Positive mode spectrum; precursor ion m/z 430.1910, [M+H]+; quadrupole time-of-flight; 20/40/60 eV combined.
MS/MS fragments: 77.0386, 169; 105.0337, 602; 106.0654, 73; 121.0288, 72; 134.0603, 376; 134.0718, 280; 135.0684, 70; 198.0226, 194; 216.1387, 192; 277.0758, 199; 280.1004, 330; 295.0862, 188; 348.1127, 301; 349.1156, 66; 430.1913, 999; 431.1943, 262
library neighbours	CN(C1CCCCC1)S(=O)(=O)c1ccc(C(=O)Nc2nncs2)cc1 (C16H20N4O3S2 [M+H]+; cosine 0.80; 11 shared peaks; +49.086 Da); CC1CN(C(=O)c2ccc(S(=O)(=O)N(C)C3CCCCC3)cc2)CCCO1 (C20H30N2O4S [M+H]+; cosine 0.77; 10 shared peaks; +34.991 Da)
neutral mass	429.1835
formula	C21H27N5O3S
fragments	348.1127 C15H18N5O3S+; 280.1004 C14H18NO3S+; 105.0337 C7H5O+
diagnostic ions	105.0337 = benzoyl, 77.0386 = phenyl
groups	amide, nitrile, sulfonamide, benzene ring, pyrazole
smiles	Cc1cc(NC(=O)c2ccc(S(=O)(=O)N(C)C3CCCCC3)cc2)n(CCC#N)n1
name	N-[1-(2-cyanoethyl)-3-methyl-1H-pyrazol-5-yl]-4-[cyclohexyl(methyl)sulfamoyl]benzamide
